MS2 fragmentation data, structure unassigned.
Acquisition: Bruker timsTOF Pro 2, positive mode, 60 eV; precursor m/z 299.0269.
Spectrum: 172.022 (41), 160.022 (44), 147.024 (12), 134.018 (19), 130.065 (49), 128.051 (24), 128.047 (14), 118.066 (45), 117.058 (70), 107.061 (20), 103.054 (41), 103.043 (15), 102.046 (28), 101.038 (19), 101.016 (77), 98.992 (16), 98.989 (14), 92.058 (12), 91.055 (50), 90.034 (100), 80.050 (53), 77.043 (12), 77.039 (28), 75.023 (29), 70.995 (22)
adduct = [M+H]+
formula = C10H10N4O3S2
smiles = N(C(=O)c1snnc1C)c1ccc(S(N)(=O)=O)cc1
